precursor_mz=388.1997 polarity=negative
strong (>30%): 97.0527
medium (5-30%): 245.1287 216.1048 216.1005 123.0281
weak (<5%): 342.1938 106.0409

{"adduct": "[M+HCOO]-", "formula": "C18H25N5O2", "fragments": "245.1287 C14H17N2O2-, 216.1048 C13H14NO2-, 106.0409 C5H4N3-, 97.0527 C3H5N4-", "smiles": "CCn1cnnc1CNC(=O)NCc1ccc(OC2CCCC2)cc1", "instrument": "Bruker timsTOF Pro 2", "collision_energy": "40 eV", "ccs": "202.2"}
